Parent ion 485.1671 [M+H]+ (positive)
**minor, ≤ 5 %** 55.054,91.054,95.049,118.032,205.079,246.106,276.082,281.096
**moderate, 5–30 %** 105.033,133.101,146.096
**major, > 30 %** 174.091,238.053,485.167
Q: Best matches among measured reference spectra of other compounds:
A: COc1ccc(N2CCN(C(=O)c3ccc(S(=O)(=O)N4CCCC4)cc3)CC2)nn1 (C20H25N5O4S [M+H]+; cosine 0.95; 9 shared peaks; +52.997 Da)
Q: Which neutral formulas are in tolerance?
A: C24H28N4O3S2 (-0.9 ppm), C20H34Cl2F4O2S (+1.1 ppm), C15H30FN8O3PS2 (-1.2 ppm), C22H35Cl2FO4S (-3.9 ppm), C18H26Cl2N10O2 (-3.9 ppm); 185 CHNOPSFCl formulas within 5 ppm
Q: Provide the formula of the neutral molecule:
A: C24H28N4O3S2
Q: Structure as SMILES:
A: Cc1ccc(C)c2sc(N3CCN(C(=O)c4ccc(S(=O)(=O)N5CCCC5)cc4)CC3)nc12
Q: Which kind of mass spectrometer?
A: Orbitrap ID-X
Q: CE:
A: merged NCE 20/45/60
